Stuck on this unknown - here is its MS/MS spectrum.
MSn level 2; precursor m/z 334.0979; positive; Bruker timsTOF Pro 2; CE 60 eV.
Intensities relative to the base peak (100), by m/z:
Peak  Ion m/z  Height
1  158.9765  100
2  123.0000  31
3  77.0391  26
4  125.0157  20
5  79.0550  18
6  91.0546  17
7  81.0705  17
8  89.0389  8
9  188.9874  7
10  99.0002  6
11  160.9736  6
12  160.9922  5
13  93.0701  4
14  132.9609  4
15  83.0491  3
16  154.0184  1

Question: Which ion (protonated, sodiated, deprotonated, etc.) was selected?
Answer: [M+H]+
Question: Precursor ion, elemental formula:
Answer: C15H22Cl2NO3+
Question: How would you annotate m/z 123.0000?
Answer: C7H4Cl+
Question: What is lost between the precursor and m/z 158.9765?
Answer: C8H17NO3
Question: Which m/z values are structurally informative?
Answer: 125.0157 = chlorobenzyl; 91.0546 = benzyl/tropylium; 77.0391 = phenyl
Question: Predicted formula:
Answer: C15H21Cl2NO3
Question: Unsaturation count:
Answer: 5
Question: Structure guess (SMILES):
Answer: COc1c(Cl)cc(Cl)cc1CNC1(CCO)CCOCC1
